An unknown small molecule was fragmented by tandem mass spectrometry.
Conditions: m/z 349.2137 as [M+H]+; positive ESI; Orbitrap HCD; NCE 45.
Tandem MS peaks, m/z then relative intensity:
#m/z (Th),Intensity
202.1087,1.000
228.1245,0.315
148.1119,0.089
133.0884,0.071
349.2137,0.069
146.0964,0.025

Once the [M+H]+ adduct is accounted for, M = 349.2137 - 1.0073 = 348.2064 Da.
Only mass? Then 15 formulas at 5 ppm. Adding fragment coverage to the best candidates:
C20H24N6 +0.5 ppm, 100%
C16H29FN2O5 +1.1 ppm, 21%
C17H33FN2S2 -1.4 ppm, 21%
C17H25FN6O -2.8 ppm, 100%
Coverage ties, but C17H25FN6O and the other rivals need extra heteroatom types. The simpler C20H24N6 is right (+0.5 ppm; RDBE 12).
Can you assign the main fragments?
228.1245 C12H14N5+, loss of C8H11N
202.1087 C10H12N5+, loss of C10H13N
148.1119 C10H14N+, loss of C10H11N5
133.0884 C9H11N+, loss of C11H14N5
Fragment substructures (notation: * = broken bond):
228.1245 *CCN(CC*)c1cc(-n2cc(C)cn2)ncn1
All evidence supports C20H24N6 with the connectivity Cc1cnn(-c2cc(N3CCN(c4cccc(C)c4C)CC3)ncn2)c1.
